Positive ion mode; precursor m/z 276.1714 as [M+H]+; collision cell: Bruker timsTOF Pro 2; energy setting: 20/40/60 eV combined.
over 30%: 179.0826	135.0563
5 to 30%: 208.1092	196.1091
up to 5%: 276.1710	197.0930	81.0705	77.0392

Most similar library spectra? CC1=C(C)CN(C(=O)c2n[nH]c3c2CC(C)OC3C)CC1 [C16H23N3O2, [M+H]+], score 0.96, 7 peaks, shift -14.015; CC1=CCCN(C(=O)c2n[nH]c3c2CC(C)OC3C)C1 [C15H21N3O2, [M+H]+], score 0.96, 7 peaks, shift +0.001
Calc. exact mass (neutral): 275.1634
Candidate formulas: C15H21N3O2 (+2.7 ppm), C13H26NO3P (-3.3 ppm), C10H22ClN7 (+5.8 ppm), C10H21F4N3O (+7.4 ppm); 9 CHNOPSFCl formulas within 10 ppm
Elemental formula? C15H21N3O2
Enter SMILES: CC1=CCN(C(=O)c2n[nH]c3c2CC(C)OC3C)CC1
Name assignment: rac-1-[(5R,7S)-5,7-dimethyl-1H,4H,5H,7H-pyrano[3,4-c]pyrazole-3-carbonyl]-4-methyl-1,2,3,6-tetrahydropyridine
